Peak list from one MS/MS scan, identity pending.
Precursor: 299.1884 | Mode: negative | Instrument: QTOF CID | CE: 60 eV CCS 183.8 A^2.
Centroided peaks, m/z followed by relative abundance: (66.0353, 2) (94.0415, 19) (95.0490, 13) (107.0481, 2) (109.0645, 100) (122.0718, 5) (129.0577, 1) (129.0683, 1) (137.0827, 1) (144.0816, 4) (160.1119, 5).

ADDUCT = [M-H]-
FORMULA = C17H24N4O
RDBE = 8
GROUPS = tertiary amine; benzene ring; morpholine
SMILES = CCc1ccc(C2CN(Cc3n[nH]c(CC)n3)CCO2)cc1
